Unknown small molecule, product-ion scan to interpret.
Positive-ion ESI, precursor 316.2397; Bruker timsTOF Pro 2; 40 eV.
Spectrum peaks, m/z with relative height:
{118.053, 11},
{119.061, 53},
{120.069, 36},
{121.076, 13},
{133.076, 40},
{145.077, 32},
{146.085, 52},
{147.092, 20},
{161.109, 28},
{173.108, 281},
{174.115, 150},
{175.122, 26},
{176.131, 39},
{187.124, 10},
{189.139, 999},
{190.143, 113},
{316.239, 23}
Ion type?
[M+H]+
Formula:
C19H29N3O
Key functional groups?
amide; aniline nitrogen; benzene ring; piperidine
In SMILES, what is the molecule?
O=C(CNc1ccccc1N1CCCCC1)NC1CCCCC1
